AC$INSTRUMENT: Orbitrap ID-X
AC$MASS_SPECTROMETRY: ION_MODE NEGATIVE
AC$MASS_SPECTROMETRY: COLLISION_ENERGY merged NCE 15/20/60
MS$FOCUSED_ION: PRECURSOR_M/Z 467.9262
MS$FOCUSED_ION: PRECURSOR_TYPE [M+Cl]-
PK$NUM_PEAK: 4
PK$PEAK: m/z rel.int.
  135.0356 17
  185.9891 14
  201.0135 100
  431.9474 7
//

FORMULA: C14H13BrFN3O3S2
FRAGMENTS: 431.9474 C14H12BrFN3O3S2-; 201.0135 C7H6FN2O2S-
SMILES: CN1c2ccc(F)cc2N(CCNC(=O)c2cc(Br)cs2)S1(=O)=O
